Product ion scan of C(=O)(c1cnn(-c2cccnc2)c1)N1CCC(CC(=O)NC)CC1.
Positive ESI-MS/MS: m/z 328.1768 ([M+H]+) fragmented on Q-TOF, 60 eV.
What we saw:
m/z (Th)	height	ion
78.035	21.3	C5H4N+
90.034	8.5	C6H4N+
93.045	2.9
103.030	5.7
104.037	3.4
105.045	9.0
116.050	7.4
117.046	49.8
120.057	3.5	C6H6N3+
144.056	18.8	C8H6N3+
145.041	17.5	C8H5N2O+
172.051	100.0	C9H6N3O+
CCS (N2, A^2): 182.9
